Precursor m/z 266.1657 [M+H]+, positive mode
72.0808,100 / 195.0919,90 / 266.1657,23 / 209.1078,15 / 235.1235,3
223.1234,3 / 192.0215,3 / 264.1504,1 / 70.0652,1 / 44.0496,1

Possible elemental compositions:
C17H19N3 (+2.0 ppm), C14H20FN3O (-2.3 ppm), C7H17F2N9 (+3.5 ppm); 5 CHNOPSFCl formulas within 5 ppm
Q: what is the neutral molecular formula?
C17H19N3
List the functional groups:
tertiary amine; benzene ring; pyridine; piperazine
Best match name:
mirtazapine
Elucidated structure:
CN1CCN2c3ncccc3Cc3ccccc3C2C1
Which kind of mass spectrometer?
Orbitrap ID-X
Energy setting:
30% (normalized)
